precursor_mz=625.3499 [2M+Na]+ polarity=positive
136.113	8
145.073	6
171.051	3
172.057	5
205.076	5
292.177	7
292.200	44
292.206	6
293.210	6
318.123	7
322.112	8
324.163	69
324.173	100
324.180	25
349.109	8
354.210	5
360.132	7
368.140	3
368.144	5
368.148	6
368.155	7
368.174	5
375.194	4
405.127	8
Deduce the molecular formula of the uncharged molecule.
C17H23N3O2
Which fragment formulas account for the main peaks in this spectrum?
145.073 C7H10N2Na+, 136.113 C9H14N+
Best-matching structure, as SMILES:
CC(NC(=O)NCC12CC1COC21CCC1)c1ccccn1
Instrument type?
Bruker timsTOF Pro 2
Energy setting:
20/40/60 eV combined
Collision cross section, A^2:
253.9
